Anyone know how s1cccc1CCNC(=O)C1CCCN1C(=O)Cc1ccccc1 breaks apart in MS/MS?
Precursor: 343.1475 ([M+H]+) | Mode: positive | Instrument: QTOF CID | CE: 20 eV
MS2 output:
#m/z	rel. int.	ion
70.066	25	C4H8N+
187.039	4
188.107	100
204.066	8
216.103	35
225.106	10
312.125	2	C18H20N2OS+
343.148	3
Collision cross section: 180.0
